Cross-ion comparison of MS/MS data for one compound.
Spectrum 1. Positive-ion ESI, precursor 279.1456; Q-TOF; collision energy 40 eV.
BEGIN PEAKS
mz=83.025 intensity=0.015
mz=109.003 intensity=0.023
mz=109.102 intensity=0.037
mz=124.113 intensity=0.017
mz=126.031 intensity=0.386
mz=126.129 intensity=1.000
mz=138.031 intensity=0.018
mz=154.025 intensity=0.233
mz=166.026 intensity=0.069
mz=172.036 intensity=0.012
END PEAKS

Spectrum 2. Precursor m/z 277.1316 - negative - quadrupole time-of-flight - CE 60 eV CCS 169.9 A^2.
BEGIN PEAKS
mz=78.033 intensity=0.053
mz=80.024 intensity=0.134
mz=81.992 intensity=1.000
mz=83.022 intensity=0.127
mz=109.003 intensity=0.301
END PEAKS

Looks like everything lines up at 278.1383 from 279.1456 as [M+H]+; 278.1389 from 277.1316 as [M-H]- neutral.
Formula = C13H18N4O3
Fragments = from the [M+H]+ precursor, 166.026 C6H4N3O3+; 154.025 C5H4N3O3+; 126.129 C8H16N+; 126.031 C4H4N3O2+; 109.102 C8H13+
Name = 5-amino-6-(octahydro-1H-isoindole-2-carbonyl)-1,2,3,4-tetrahydropyrimidine-2,4-dione
Smiles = Nc1c(C(=O)N2CC3CCCCC3C2)[nH]c(=O)[nH]c1=O
